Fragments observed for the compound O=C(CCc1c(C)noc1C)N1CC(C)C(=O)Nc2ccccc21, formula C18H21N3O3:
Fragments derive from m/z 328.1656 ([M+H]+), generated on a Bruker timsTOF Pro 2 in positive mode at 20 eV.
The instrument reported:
peakList <- data.frame(masses = c(177.1029, 328.1665, 159.0922, 152.0712, 121.0766, 242.1296, 110.0607, 272.1402),
  heights = c(1000, 450, 119, 104, 91, 58, 43, 31),
  ann = c("C10H13N2O+", "C18H22N3O3+", "C10H11N2+", "C8H10NO2+", "C7H9N2+", "C14H16N3O+", "C6H8NO+", "C15H18N3O2+"))
CCS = 168.1
